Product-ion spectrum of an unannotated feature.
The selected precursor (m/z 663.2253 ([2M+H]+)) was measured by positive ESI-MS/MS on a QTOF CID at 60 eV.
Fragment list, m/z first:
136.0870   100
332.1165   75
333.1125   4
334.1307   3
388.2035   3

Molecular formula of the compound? C15H17N5O2S. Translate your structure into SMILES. CN(Cc1nnc(C2CC2)n1C)S(=O)(=O)c1ccccc1C#N. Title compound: 2-cyano-N-[(5-cyclopropyl-4-methyl-4H-1,2,4-triazol-3-yl)methyl]-N-methylbenzene-1-sulfonamide.
